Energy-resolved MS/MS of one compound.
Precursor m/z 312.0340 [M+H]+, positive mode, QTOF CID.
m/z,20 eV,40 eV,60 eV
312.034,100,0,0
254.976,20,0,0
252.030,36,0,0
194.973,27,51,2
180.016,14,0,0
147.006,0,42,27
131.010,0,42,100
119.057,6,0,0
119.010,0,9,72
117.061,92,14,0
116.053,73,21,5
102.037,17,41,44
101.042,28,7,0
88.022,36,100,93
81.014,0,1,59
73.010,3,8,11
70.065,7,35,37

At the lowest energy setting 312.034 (C11H13F3NO2S2+) is the base peak; at the highest, 131.010 (C6H2F3+) is.
Annotated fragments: 254.976 C8H6F3O2S2+, 252.030 C9H9F3NO2S+, 194.973 C6H2F3O2S+, 180.016 C5H10NO2S2+, 131.010 C6H2F3+, 117.061 C5H11NS+, 116.053 C5H10NS+, 102.037 C4H8NS+
Formula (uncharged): C11H12F3NO2S2
Deduced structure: CC1CN(S(=O)(=O)c2cc(F)c(F)cc2F)CCS1
